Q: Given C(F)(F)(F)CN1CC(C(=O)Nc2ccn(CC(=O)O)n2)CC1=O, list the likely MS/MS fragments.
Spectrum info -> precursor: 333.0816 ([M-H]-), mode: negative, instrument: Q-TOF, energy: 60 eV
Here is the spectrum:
98.024|100 (C4H4NO2-), 150.067|20 (C7H8N3O-), 134.036|16 (C6H4N3O-), 135.043|8, 70.029|7 (C3H4NO-), 81.032|5, 96.056|5 (C4H6N3-), 110.024|5 (C5H4NO2-), 178.062|3 (C8H8N3O2-), 126.036|2 (C6H5FNO-), 152.015|2 (C7H3FNO2-)
CCS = 167.3
